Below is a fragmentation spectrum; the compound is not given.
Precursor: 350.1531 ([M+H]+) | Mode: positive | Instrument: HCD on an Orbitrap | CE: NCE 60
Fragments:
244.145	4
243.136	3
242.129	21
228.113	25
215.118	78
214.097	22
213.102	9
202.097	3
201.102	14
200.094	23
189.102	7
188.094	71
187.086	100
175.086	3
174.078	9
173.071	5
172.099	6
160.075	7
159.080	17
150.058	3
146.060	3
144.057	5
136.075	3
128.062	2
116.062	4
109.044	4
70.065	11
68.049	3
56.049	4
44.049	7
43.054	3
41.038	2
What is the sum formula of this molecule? C17H23N3O3S
Assigned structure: CCCS(=O)(=O)N1CCCn2nc(-c3cccc(OC)c3)cc2C1
Proper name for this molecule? 2-(3-METHOXYPHENYL)-5-(PROPANE-1-SULFONYL)-4H,5H,6H,7H,8H-PYRAZOLO[1,5-A][1,4]DIAZEPINE
